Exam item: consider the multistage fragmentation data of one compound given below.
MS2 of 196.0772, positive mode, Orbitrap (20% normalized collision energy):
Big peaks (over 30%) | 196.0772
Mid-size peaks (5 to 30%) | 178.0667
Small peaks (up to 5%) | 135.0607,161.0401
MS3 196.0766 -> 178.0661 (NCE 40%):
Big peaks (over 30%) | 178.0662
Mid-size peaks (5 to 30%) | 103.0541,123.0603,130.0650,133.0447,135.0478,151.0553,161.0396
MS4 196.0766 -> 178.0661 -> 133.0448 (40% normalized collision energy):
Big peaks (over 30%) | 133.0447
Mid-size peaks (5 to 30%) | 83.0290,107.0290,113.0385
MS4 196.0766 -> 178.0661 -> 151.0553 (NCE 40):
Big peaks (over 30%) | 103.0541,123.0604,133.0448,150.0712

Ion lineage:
C10H11FNO2+ -(H2O)-> C10H9FNO+ -(CH3NO)-> C9H6F+
C10H11FNO2+ -(H2O)-> C10H9FNO+ -(CHN)-> C9H8FO+
Selected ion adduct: [M+H]+
What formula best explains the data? C10H10FNO2
Structure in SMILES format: O=C(O)c1cc(F)cc2c1CNCC2
